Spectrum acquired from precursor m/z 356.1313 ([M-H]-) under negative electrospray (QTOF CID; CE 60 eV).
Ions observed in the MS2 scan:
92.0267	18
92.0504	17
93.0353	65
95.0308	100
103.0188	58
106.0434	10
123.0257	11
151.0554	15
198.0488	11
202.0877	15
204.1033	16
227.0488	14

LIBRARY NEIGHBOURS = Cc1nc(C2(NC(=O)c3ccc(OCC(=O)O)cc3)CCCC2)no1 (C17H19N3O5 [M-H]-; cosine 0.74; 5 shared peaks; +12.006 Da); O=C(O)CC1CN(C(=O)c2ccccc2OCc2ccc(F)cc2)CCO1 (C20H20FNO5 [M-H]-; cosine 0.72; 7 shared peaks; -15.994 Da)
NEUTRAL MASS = 357.1376
FORMULA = C20H20FNO4
PRECURSOR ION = C20H19FNO4-
FRAGMENTS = 103.0188 C7H3O-, 95.0308 C6H4F-, 92.0267 C6H4O-
SMILES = O=C(O)C1CCN(C(=O)c2ccccc2OCc2ccc(F)cc2)CC1
NAME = 1-{2-[(4-fluorophenyl)methoxy]benzoyl}piperidine-4-carboxylic acid
